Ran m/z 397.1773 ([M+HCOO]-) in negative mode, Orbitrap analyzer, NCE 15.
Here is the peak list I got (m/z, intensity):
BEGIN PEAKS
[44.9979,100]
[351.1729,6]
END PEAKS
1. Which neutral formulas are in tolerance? C14H24N8OS (-0.8 ppm), C12H26FN6O3P (+0.8 ppm), C21H24N2O3 (+1.1 ppm); 23 CHNOPSFCl formulas within 5 ppm
2. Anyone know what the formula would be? C21H24N2O3
3. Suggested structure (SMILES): COc1ccc(N2CC(CNC(=O)CCc3ccccc3)CC2=O)cc1
